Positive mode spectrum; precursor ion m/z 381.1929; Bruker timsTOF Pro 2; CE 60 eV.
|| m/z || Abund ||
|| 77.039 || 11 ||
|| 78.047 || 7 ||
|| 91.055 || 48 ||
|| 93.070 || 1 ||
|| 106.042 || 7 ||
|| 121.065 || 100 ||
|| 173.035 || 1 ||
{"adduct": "[M+H]+", "formula": "C21H24N4O3", "smiles": "COc1cccc(CN(CCN(C)C)C(=O)c2cc(-c3cccnc3)on2)c1", "name": "N-[2-(dimethylamino)ethyl]-N-[(3-methoxyphenyl)methyl]-5-(pyridin-3-yl)-1,2-oxazole-3-carboxamide"}
